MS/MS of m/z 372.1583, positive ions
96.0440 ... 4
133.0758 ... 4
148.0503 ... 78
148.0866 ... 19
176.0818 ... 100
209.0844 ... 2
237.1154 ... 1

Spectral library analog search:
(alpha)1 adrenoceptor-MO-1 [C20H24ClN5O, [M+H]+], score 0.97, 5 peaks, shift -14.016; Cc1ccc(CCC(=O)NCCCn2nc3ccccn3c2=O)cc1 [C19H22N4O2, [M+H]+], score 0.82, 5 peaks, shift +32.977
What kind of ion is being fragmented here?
[M+H]+
Possible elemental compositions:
C10H23F5N5O2P (+0.2 ppm), C14H27F2N3O2S2 (-0.7 ppm), C19H22ClN5O (-0.7 ppm), C10H26N7O4PS (+1.5 ppm), C12H18F5N7O (+4.6 ppm); 38 CHNOPSFCl formulas within 5 ppm
Which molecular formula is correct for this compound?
C19H22ClN5O
Formula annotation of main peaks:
176.0818 C9H10N3O+; 148.0866 C8H10N3+; 148.0503 C7H6N3O+; 133.0758 C8H9N2+
What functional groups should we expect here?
tertiary amine, aniline nitrogen, benzene ring, pyridine, piperazine, aryl chloride
What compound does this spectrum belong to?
trazodone
Translate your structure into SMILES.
O=c1n(CCCN2CCN(c3cccc(Cl)c3)CC2)nc2ccccn12
Instrument:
Orbitrap ID-X
Collision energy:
NCE 45%
